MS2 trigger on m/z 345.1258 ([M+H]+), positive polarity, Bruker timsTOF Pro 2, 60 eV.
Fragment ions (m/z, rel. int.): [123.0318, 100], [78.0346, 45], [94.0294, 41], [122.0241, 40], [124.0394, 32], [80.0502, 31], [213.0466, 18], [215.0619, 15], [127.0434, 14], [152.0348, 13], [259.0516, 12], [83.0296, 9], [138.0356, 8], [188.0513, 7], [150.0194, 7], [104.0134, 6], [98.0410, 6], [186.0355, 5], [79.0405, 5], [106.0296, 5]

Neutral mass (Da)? 344.1172
What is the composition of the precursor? C18H18FN2O4+
Interpreted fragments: 124.0394 C6H6NO2+, 123.0318 C6H5NO2+, 122.0241 C6H4NO2+
m/z 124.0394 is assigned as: C6H6NO2+
Single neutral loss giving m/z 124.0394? C12H12FNO2
What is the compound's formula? C18H17FN2O4
Rings/DBs: 11
What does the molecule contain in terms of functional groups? carboxylic acid, amide, benzene ring, pyridine, aryl fluoride
Structure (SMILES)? O=C(O)c1cncc(C(=O)Nc2ccc(F)cc2OC2CCCC2)c1
